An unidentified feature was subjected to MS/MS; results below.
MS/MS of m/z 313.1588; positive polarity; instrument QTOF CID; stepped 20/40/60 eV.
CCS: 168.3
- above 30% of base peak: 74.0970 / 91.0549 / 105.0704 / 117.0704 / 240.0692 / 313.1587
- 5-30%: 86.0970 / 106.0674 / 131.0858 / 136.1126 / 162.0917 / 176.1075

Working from [M+H]+: M = 313.1588 - 1.0073 = 312.1515 Da.
Searched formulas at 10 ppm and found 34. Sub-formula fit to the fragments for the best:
C13H18F2N6O +1.6 ppm, 51%
C15H24N2O3S +2.4 ppm, 51%
C9H25N6O2PS +5.7 ppm, 37%
C12H20N6O4 -9.9 ppm, 36%
Candidates C15H24N2O3S and C13H18F2N6O explain the spectrum equally; C15H24N2O3S is correct (+2.4 ppm, RDBE 5).
So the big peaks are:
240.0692 C11H14NO3S+, loss of diethylamine (C4H11N)
176.1075 C11H14NO+, loss of C4H11NO2S
162.0917 C10H12NO+, loss of C5H13NO2S
136.1126 C9H14N+, loss of C6H11NO3S
117.0704 C9H9+, loss of C6H16N2O3S
106.0674 C4H12NS+, loss of C11H13NO3
105.0704 C8H9+, loss of C7H16N2O3S
91.0549 C7H7+, loss of C8H18N2O3S; benzyl/tropylium
74.0970 C4H12N+, loss of C11H13NO3S
The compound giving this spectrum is 2-(diethylsulfamoyl)-N-(3-phenylpropyl)acetamide, C15H24N2O3S, SMILES c1ccccc1CCCNC(=O)CS(=O)(=O)N(CC)CC.
